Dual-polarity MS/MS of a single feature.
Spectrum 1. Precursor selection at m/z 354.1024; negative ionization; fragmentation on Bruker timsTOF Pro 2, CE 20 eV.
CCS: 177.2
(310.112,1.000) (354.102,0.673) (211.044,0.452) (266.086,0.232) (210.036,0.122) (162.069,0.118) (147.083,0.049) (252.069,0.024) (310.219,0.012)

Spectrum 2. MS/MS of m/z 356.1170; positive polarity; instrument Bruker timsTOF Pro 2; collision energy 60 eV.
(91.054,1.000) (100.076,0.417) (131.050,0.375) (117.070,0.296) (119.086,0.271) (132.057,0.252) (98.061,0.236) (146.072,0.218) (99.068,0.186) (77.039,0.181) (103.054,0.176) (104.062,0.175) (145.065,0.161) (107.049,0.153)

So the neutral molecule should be 355.1097 from 354.1024 as [M-H]-, 355.1097 from 356.1170 as [M+H]+.
Question: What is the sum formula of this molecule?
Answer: C16H21NO6S
Question: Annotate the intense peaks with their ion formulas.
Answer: from the [M-H]- precursor, 310.112 C15H20NO4S-, 266.086 C13H16NO3S-, 211.044 C10H11O3S-, 147.083 C10H11O-
Question: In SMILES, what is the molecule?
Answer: CC1OCCN(S(=O)(=O)c2cccc3c2OC(C)(C)C3)C1C(=O)O
